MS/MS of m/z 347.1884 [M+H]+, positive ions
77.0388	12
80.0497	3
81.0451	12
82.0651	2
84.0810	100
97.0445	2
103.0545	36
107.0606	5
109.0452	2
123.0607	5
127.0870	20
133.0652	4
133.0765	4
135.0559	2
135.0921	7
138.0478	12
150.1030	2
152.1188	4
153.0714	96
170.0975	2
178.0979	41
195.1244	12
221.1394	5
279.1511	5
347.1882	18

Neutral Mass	346.1805
Formula	C18H23FN4O2
Fragments	178.0979 C9H12N3O+, 153.0714 C9H10FO+, 84.0810 C5H10N+
Smiles	COc1cccc(F)c1C(C)NC(=O)N1CCCCC1c1cn[nH]c1
Instrument	Bruker timsTOF Pro 2
Collision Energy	20/40/60 eV combined
Ccs	179.1
